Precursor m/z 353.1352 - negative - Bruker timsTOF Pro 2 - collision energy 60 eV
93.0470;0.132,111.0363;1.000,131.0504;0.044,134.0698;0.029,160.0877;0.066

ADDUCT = [M-H]-
FORMULA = C15H17F3N6O
FRAGMENTS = 160.0877 C9H10N3-, 111.0363 C5H4FN2-
SMILES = O=C(Nc1cnn(CC(F)F)c1)N1CCN(c2ncccc2F)CC1
